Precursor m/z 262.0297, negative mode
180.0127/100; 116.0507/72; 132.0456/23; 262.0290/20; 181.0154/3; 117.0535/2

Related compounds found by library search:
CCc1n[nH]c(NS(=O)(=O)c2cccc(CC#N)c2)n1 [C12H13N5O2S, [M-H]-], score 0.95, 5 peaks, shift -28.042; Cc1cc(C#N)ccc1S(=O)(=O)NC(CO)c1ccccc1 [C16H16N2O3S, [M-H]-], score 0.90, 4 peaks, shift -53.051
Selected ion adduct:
[M-H]-
What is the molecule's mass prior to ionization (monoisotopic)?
263.0365
Candidate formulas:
C9H3F2N7O (+1.0 ppm), C11H9N3O3S (+2.0 ppm), C13H10ClNO3 (+7.8 ppm), C6H15FNO5PS (-8.7 ppm), C7H15ClFNO4S (-9.3 ppm); 36 CHNOPSFCl formulas within 10 ppm
Neutral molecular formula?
C11H9N3O3S
Note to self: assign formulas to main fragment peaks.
180.0127 C8H6NO2S-, 116.0507 C8H6N-
Any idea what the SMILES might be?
Cc1cc(C#N)ccc1S(=O)(=O)Nc1ccon1
MS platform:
Bruker timsTOF Pro 2
CE:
stepped 20/40/60 eV
CCS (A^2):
151.7
